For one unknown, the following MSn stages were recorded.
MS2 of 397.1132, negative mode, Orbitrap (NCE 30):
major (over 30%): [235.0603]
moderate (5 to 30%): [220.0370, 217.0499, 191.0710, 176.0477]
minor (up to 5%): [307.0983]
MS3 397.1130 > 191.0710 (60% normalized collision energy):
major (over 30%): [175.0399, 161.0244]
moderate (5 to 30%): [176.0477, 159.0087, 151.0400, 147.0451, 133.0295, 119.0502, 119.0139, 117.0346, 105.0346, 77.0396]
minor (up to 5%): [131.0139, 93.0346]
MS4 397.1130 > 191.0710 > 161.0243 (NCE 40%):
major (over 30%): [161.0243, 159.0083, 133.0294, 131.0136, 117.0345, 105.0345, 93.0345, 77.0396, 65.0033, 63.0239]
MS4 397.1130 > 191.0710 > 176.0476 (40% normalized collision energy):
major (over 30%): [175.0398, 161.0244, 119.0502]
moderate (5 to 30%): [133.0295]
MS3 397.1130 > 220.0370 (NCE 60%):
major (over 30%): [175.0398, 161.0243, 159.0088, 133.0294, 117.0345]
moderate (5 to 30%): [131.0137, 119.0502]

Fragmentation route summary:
C18H21O10- -(C7H10O7)-> C11H11O3- -(C2H6)-> C9H5O3-
C18H21O10- -(C7H10O7)-> C11H11O3- -(CH3)-> C10H8O3-
C18H21O10- -(C7H13O5)-> C11H8O5-
1. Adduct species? [M-H]-
2. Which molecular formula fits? C18H22O10
3. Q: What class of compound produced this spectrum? Organic oxygen compounds > Organooxygen compounds > Carbohydrates and carbohydrate conjugates
4. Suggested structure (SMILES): COc1cc2occc2c(OC2OC(CO)C(O)C(O)C2O)c1CCC(=O)O
